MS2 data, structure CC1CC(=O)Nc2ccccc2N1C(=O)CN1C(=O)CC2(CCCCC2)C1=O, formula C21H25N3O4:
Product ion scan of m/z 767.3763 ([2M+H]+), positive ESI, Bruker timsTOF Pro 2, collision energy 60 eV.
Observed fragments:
[180.102 <999> 208.097 <655> 160.095 <564> 384.191 <355> 177.100 <202> 159.091 <164> 366.183 <94>]
